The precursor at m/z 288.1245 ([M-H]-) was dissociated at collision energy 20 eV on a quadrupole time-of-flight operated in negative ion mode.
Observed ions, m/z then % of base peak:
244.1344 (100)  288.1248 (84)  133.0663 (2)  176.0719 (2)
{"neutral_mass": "289.1314", "precursor_ion": "C16H18NO4-", "formula": "C16H19NO4", "rdbe": "8", "groups": "carboxylic acid, amide, benzene ring, piperidine", "smiles": "O=C(O)C1CCCN(C(=O)c2ccc3c(c2)CCOC3)C1", "name": "1-(3,4-dihydro-1H-2-benzopyran-6-carbonyl)piperidine-3-carboxylic acid"}
